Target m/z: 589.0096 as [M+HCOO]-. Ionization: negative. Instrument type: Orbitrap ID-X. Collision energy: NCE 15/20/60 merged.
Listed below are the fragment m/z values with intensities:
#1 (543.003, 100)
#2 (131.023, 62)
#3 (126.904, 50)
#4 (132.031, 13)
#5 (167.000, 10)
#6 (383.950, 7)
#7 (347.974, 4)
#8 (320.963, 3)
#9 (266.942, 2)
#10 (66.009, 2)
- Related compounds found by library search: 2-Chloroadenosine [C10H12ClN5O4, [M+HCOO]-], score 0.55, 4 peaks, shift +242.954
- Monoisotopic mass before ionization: 544.0123
- Write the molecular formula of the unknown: C18H18ClIN6O4
- State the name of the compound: 2-Cl-IB-Meca
- Structure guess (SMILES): CNC(=O)C1OC(n2cnc3c(NCc4cccc(I)c4)nc(Cl)nc32)C(O)C1O
